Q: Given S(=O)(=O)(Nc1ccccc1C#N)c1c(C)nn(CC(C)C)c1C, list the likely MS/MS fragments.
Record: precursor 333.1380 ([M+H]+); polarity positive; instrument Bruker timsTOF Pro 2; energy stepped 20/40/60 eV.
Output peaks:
- S (> 30 %): 277.076 [C12H13N4O2S+],333.139 [C16H21N4O2S+]
- M (5–30 %): 96.069 [C5H8N2+],97.077 [C5H9N2+],109.076 [C6H9N2+],152.131 [C9H16N2+],159.023,215.085 [C9H15N2O2S+]
- W (≤ 5 %): 95.060 [C5H7N2+],117.045 [C7H5N2+],118.053 [C7H6N2+]
